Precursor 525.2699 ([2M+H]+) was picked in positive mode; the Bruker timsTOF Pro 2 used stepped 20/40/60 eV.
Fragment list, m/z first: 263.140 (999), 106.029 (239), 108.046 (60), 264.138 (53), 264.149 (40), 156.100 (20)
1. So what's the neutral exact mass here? 262.1317
2. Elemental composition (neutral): C14H18N2O3
3. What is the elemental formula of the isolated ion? C28H37N4O6+
4. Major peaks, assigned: 263.140 C14H19N2O3+, 108.046 C6H6NO+, 106.029 C6H4NO+
5. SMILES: C(CC1CCCN(C(=O)c2cccnc2)C1)C(=O)O
